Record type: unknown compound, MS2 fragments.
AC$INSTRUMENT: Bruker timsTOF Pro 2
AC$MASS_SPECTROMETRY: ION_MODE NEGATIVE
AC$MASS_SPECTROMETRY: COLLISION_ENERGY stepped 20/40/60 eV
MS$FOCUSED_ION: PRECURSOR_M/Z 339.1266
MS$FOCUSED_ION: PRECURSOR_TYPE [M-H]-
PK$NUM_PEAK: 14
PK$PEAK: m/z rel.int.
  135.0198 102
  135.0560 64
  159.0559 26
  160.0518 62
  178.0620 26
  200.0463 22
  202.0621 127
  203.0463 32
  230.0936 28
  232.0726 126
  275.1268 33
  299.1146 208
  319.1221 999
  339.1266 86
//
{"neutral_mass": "340.1347", "precursor_ion": "C15H17F2N4O3-", "fragments": "319.1221 C15H16FN4O3-, 299.1146 C15H15N4O3-, 135.0560 C7H7N2O-, 135.0198 C6H3N2O2-", "neutral_losses": "FH (hydrogen fluoride) to 319.1221", "formula": "C15H18F2N4O3", "rdbe": "8", "groups": "amide; lactam; pyrimidine", "name": "5-(2-cyclopropyl-6-oxo-1,6-dihydropyrimidine-4-carbonyl)-3,3-difluoro-1,5-diazonan-2-one", "smiles": "c1(=O)cc(C(=O)N2CCCCNC(=O)C(F)(F)C2)nc(C2CC2)[nH]1"}
